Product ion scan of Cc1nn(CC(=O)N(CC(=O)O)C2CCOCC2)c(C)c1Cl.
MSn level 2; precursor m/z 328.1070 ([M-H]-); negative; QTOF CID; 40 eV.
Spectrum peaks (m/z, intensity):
- Dominant, above 30% of base peak: 129.023 158.082
- Intermediate, 5-30%: 141.023 143.039 169.017
- Minor, below 5%: 133.041 200.058 222.125
